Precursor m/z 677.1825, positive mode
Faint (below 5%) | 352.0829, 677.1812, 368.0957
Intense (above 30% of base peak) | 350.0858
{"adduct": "[2M+Na]+", "formula": "C15H21NO3S2", "precursor_ion": "C30H42N2NaO6S4+", "instrument": "Bruker timsTOF Pro 2", "collision_energy": "20 eV", "ccs": "253.8"}
